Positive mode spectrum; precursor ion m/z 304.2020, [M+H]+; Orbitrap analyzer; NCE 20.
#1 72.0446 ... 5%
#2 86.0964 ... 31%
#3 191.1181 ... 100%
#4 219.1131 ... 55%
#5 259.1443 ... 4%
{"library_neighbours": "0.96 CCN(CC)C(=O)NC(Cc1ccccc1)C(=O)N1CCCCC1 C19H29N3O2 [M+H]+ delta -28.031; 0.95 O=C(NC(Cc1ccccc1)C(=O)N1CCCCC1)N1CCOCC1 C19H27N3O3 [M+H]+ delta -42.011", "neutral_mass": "303.1947", "candidate_formulas": "C17H25N3O2 (+0.2 ppm), C12H26ClN7 (+3.0 ppm), C14H26FN3O3 (-3.6 ppm), C12H25F4N3O (+4.4 ppm); 5 CHNOPSFCl formulas within 5 ppm", "formula": "C17H25N3O2", "smiles": "CN(C)C(=O)NC(Cc1ccccc1)C(=O)N1CCCCC1"}
